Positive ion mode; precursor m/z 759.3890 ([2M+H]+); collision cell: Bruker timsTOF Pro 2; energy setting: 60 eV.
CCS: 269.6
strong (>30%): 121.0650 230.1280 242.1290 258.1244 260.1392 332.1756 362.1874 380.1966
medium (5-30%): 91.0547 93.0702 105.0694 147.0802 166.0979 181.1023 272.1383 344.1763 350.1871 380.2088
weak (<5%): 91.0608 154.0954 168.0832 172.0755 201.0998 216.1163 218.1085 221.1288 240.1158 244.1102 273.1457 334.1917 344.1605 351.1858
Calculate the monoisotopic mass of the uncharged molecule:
379.1896
Which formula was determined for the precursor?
C44H51N6O6+
Fragmentation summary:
380.1966 C22H26N3O3+, 362.1874 C22H24N3O2+, 332.1756 C21H22N3O+, 260.1392 C14H18N3O2+, 258.1244 C14H16N3O2+, 242.1290 C14H16N3O+, 230.1280 C13H16N3O+, 121.0650 C8H9O+
Which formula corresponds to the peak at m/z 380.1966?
C22H26N3O3+
Predicted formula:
C22H25N3O3
From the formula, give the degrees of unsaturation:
12
Anyone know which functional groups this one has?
alcohol; benzene ring
Predicted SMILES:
CCn1c(C2OCCC2c2ccccc2)nn(Cc2ccc(CO)cc2)c1=O
Identified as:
4-ethyl-1-{[4-(hydroxymethyl)phenyl]methyl}-3-[(2S,3S)-3-phenyloxolan-2-yl]-4,5-dihydro-1H-1,2,4-triazol-5-one
